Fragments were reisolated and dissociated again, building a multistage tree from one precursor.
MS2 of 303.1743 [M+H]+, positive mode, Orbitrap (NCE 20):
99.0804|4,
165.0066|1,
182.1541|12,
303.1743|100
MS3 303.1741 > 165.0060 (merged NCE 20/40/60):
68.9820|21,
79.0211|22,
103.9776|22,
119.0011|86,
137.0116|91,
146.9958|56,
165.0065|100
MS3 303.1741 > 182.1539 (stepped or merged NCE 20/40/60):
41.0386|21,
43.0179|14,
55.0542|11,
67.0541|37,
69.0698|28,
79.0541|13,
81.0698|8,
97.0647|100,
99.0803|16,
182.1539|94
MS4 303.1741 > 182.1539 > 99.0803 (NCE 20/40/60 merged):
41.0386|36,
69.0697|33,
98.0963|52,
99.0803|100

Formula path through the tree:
C14H27N2O3S+ -(C3H7NO2S)-> C11H20NO+ -(C5H9N)-> C6H11O+
1. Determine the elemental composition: C14H26N2O3S
2. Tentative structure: O=S(=O)(NC1CCN(CC2CCOCC2)CC1)C1CC1
